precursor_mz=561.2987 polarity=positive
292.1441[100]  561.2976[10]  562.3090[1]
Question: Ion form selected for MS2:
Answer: [2M+Na]+
Question: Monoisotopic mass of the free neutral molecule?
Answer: 269.1540
Question: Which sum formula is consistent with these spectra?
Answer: C13H20FN3O2
Question: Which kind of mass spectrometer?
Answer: Bruker timsTOF Pro 2
Question: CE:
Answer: 20 eV
Question: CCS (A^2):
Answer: 229.4
